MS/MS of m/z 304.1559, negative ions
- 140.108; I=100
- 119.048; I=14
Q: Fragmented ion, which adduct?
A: [M-H]-
Q: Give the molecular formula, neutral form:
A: C17H23NO4
Q: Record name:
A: 2-methoxy-5-{[(3-methylcyclohexyl)formamido]methyl}benzoic acid
Q: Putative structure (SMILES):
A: N(Cc1ccc(OC)c(C(=O)O)c1)C(=O)C1CCCC(C)C1
Q: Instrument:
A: Bruker timsTOF Pro 2
Q: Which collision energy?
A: 60 eV
Q: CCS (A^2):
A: 185.8
